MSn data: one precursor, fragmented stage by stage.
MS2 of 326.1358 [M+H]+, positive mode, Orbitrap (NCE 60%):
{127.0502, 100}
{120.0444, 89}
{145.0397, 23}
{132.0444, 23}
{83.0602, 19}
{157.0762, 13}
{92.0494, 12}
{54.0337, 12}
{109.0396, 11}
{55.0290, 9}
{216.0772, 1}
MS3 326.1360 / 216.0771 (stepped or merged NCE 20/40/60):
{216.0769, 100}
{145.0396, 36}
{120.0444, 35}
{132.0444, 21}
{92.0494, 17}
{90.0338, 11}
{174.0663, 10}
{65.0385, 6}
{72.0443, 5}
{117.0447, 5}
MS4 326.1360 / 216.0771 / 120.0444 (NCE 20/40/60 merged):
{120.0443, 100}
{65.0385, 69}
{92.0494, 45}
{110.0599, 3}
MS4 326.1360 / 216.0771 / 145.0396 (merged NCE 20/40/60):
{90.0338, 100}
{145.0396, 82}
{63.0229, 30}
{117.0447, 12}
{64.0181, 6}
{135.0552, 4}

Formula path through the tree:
C15H16N7O2+, minus C4H6N4 gives C11H10N3O2+, minus C4H4N2O gives C7H6NO+
{"formula": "C15H15N7O2", "smiles": "Cn1ccnc1C(=O)c1ccc(NC(=O)CCn2cnnn2)cc1"}
